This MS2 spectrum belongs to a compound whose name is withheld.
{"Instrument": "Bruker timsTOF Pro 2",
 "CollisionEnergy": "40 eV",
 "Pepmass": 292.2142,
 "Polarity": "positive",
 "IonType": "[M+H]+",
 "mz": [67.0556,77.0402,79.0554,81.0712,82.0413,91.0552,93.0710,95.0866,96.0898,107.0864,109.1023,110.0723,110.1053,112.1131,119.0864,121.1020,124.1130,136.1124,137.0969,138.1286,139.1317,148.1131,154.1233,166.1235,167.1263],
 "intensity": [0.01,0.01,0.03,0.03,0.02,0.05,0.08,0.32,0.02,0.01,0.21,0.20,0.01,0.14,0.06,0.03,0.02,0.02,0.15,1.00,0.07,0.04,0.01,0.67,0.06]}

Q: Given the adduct [M+H]+, what is the neutral mass? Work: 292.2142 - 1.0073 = 291.2069 Da.
7 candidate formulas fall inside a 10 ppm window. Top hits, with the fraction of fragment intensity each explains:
C12H26FN5O2 -0.4 ppm, 54%
C13H30N3O2P -2.2 ppm, 53%
C15H25N5O +3.5 ppm, 93%
C12H29N5OS -8.1 ppm, 53%
Selected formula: C15H25N5O (error +3.5 ppm, RDBE 6).
Observed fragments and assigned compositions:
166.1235 C10H16NO+, loss of C5H10N4
138.1286 C9H16N+, loss of C6H10N4O
137.0969 C9H13O+, loss of C6H13N5
119.0864 C9H11+, loss of C6H15N5O
112.1131 C7H14N+, loss of C8H12N4O
110.0723 C5H8N3+, loss of C10H18N2O
109.1023 C8H13+, loss of C7H13N5O
95.0866 C7H11+, loss of C8H15N5O
93.0710 C7H9+, loss of C8H17N5O
The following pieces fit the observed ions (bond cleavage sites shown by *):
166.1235 *C(=O)C1CNCC12CCCCC2
138.1286 *C1CNCC12CCCCC2
112.1131 *NCC1(*)CCCCC1
110.0723 *Cc1cnn(CC)n1
The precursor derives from N-[(2-ethyl-2H-1,2,3-triazol-4-yl)methyl]-2-azaspiro[4.5]decane-4-carboxamide (C15H25N5O), SMILES CCn1ncc(CNC(=O)C2CNCC23CCCCC3)n1.
